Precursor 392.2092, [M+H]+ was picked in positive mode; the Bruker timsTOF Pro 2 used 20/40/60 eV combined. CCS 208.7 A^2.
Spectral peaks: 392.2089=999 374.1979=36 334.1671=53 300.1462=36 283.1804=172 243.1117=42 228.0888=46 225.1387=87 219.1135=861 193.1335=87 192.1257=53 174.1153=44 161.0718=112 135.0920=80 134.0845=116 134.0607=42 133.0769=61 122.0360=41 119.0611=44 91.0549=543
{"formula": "C22H25N5O2", "fragments": "334.1671 C19H20N5O+, 219.1135 C12H15N2O2+, 193.1335 C11H17N2O+, 161.0718 C9H9N2O+, 135.0920 C8H11N2+, 134.0845 C8H10N2+, 133.0769 C8H9N2+, 91.0549 C7H7+", "smiles": "CC1CN(c2ccc(C(=O)Nc3ccnn3Cc3ccccc3)cn2)CC(C)O1", "name": "N-(1-benzyl-1H-pyrazol-5-yl)-6-(2,6-dimethylmorpholin-4-yl)pyridine-3-carboxamide"}
